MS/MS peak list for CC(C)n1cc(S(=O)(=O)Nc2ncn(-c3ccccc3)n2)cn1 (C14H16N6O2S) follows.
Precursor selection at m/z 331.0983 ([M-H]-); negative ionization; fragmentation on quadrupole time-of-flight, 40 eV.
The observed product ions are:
m=67.030 i=3 [C3H3N2-], m=109.077 i=100 [C6H9N2-], m=131.049 i=12, m=144.056 i=4, m=170.998 i=3, m=173.039 i=64 [C6H9N2O2S-], m=213.046 i=11, m=331.098 i=3 [C14H15N6O2S-]
Collision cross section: 180.9
